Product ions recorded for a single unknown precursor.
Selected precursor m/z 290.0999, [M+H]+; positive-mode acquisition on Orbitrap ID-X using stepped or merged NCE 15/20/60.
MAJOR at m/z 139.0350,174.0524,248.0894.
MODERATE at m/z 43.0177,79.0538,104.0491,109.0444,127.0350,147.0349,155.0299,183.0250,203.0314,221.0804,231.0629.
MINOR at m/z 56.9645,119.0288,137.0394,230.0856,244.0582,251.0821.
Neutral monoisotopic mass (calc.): 289.0926
Candidate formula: C13H14F3NO3
Unsaturation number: 6
Structure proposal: CCOC(=O)C(NC(C)=O)(c1ccccc1)C(F)(F)F
